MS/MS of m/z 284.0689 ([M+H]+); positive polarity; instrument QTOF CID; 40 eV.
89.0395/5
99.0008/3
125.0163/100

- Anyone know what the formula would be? C13H14ClNO4
- Fragment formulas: 125.0163 C7H6Cl+, 89.0395 C7H5+
- What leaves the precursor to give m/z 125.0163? C6H9NO4
- What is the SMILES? c1(Cl)ccccc1COCC(=O)NC1(C(=O)O)CC1
